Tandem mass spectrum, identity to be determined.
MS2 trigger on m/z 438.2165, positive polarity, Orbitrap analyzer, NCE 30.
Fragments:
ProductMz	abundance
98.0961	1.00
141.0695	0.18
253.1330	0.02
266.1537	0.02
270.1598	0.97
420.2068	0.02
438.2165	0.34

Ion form [M+H]+; neutral M computed as 438.2165 - 1.0073 = 437.2092.
Formula: C28H27N3O2, -2.5 ppm, RDBE 17 (one of 61 candidates at 5 ppm).
Sub-formulas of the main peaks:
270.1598 C16H20N3O+, loss of C12H8O
141.0695 C11H9+, loss of C17H19N3O2
98.0961 C6H12N+, loss of C22H16N2O2
Parts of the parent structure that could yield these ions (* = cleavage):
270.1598 *N1CCC(Cn2nc(-c3ccccc3)ccc2=O)CC1
141.0695 *Cc1cccc2ccccc12
98.0961 *CC1CCN(*)CC1
The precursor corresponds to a C28H27N3O2 species with structure O=C(Cc1cccc2ccccc12)N1CCC(Cn2nc(-c3ccccc3)ccc2=O)CC1.
